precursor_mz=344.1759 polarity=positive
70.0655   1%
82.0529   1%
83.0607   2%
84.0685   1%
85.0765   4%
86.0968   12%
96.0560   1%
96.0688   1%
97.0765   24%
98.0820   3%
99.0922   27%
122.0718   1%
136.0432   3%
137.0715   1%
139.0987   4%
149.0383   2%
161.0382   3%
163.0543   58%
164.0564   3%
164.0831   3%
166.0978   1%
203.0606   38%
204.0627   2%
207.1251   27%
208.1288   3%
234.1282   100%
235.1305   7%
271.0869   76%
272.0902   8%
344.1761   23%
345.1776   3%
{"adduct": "[M+H]+", "formula": "C14H25N5O3S", "precursor_ion": "C14H26N5O3S+", "fragments": "271.0869 C10H15N4O3S+; 234.1282 C9H20N3O2S+; 99.0922 C5H11N2+", "neutral_losses": "C4H11N (diethylamine) to 271.0869", "groups": "tertiary amine; sulfonamide; piperazine", "smiles": "CCN(CC)S(=O)(=O)N1CCN(Cc2noc(C3CC3)n2)CC1", "name": "4-[(5-cyclopropyl-1,2,4-oxadiazol-3-yl)methyl]-N,N-diethylpiperazine-1-sulfonamide", "instrument": "Bruker timsTOF Pro 2", "collision_energy": "stepped 20/40/60 eV", "ccs": "181.1"}
